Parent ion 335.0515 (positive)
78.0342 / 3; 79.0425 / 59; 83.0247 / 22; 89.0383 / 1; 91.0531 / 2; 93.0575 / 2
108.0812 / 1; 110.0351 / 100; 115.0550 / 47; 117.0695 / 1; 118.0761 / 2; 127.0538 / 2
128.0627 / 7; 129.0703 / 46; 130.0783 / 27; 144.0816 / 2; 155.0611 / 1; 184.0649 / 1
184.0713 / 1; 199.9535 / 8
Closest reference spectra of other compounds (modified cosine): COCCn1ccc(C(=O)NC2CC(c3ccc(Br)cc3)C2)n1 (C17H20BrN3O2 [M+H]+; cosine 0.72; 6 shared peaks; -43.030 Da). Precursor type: [M+H]+. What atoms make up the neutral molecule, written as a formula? C14H15BrN4O. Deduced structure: Cc1cc2c(cc1Br)CN(C(=O)c1ncn(C)n1)CC2. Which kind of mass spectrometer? Bruker timsTOF Pro 2. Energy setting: 60 eV. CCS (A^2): 169.9.
